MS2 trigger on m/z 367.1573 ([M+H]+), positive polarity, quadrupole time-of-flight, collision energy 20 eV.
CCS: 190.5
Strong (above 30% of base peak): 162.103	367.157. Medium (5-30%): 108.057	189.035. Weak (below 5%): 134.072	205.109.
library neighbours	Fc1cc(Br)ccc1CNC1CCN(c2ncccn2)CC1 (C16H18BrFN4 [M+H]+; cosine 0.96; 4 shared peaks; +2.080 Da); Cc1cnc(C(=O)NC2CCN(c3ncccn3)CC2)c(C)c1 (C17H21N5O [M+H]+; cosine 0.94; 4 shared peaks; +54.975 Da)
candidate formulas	C20H19FN4O2 (+2.2 ppm), C12H20F6N4O2 (+2.7 ppm), C15H20ClFN8 (+4.6 ppm), C23H26S2 (+6.6 ppm); 88 CHNOPSFCl formulas within 10 ppm
formula	C20H19FN4O2
groups	amide, benzene ring, piperidine, furan, pyrimidine, aryl fluoride
smiles	O=C(NC1CCN(c2ncccn2)CC1)c1ccc(-c2ccccc2F)o1
